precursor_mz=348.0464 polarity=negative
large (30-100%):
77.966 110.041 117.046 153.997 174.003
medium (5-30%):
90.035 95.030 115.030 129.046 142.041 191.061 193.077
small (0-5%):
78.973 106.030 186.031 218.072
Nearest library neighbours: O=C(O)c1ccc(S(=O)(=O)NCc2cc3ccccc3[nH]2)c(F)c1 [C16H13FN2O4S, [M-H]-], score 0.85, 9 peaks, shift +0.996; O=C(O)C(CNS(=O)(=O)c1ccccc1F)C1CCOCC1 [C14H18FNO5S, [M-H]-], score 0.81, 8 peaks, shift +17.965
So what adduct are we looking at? [M-H]-
Elemental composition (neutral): C15H12FN3O4S
Major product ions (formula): 174.003 C6H5FNO2S-; 153.997 C6H4NO2S-; 77.966 NO2S-
Structure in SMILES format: O=C(O)c1ccc2[nH]c(CNS(=O)(=O)c3ccccc3F)nc2c1
Instrument: Bruker timsTOF Pro 2
Energy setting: 60 eV
CCS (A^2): 168.5
